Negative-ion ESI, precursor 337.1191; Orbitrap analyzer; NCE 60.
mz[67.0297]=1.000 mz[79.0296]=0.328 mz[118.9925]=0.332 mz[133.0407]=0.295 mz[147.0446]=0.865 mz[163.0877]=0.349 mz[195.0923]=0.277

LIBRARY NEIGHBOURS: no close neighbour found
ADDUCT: [M-H]-
CANDIDATE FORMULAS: C19H18N2O4 (-0.8 ppm), C11H22N4O6S (+1.1 ppm), C13H23ClF4O3 (-2.4 ppm), C18H21F2O2P (+4.9 ppm); 34 CHNOPSFCl formulas within 5 ppm
FORMULA: C19H18N2O4
FRAGMENTS: 163.0877 C9H11N2O-; 147.0446 C9H7O2-; 133.0407 C7H5N2O-
GROUPS: lactone, amide, benzene ring
SMILES: O=C(CC1OC(=O)c2ccccc21)Nc1ccc(NC(=O)CC)cc1
